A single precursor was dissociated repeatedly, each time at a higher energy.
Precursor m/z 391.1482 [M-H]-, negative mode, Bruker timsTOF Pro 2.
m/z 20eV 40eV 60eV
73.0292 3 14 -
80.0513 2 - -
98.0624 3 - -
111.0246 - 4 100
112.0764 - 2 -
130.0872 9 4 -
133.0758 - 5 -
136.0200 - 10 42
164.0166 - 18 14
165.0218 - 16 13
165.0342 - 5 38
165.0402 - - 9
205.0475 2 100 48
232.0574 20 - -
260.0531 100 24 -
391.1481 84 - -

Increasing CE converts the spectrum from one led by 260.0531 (C14H8F2NO2-) to one led by 111.0246 (C6H4FO-).
FRAGMENTS	260.0531 C14H8F2NO2-, 232.0574 C13H8F2NO-, 205.0475 C12H7F2O-, 165.0342 C12H5O-, 136.0200 C7H3FNO-, 111.0246 C6H4FO-, 73.0292 C3H5O2-
FORMULA	C20H22F2N2O4
SMILES	COCC1CN(C(=O)NCc2ccc(Oc3ccccc3F)c(F)c2)CCO1
